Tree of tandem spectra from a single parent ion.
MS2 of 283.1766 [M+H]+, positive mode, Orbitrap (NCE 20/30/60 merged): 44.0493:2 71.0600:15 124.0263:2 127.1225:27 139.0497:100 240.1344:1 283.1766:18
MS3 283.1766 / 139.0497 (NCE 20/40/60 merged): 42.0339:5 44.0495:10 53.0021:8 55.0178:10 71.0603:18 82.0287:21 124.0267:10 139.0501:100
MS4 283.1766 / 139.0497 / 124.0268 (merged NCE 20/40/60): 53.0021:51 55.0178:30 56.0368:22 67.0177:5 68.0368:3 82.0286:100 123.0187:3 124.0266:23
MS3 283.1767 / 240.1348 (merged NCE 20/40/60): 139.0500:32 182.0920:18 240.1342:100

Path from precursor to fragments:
C13H23N4O3+, minus C7H16N2O gives C6H7N2O2+, minus CH3 gives C5H4N2O2+
C13H23N4O3+, minus C2H5N gives C11H18N3O3+
1. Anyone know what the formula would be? C13H22N4O3
2. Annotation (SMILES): COc1nn(C)cc1C(=O)N1CCN(CC(C)O)CC1
